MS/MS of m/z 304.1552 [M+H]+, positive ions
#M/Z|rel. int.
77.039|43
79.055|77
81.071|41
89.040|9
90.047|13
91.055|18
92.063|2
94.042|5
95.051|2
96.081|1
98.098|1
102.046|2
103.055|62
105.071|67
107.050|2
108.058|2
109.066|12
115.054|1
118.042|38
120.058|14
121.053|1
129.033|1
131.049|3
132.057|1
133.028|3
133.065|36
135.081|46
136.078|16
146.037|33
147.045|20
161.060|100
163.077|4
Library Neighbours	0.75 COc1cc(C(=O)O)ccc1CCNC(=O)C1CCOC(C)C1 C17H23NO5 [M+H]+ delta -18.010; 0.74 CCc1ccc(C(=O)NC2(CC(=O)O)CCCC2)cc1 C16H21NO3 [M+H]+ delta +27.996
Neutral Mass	303.1471
Candidate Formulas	C14H22FNO5 (-0.9 ppm), C10H18F5N5 (-1.0 ppm), C17H21NO4 (+2.9 ppm), C18H22FNS (+7.3 ppm); 23 CHNOPSFCl formulas within 10 ppm
Formula	C17H21NO4
Groups	amide, alcohol, methoxy, benzene ring, furan
Smiles	COc1ccc2c(CC(=O)NC3CCC(O)CC3)coc2c1
Instrument	Bruker timsTOF Pro 2
Collision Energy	60 eV
Ccs	175.8
